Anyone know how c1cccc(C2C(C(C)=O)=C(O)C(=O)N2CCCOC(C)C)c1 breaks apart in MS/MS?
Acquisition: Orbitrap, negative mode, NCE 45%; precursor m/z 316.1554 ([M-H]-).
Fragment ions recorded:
117.0703 [28] C9H9-
130.0417 [22] C9H6O-
131.0495 [36] C9H7O-
145.0651 [100] C10H9O-
173.0599 [12] C11H9O2-
200.0344 [15] C11H6NO3-
301.1311 [15] C17H19NO4-
316.1544 [17] C18H22NO4-
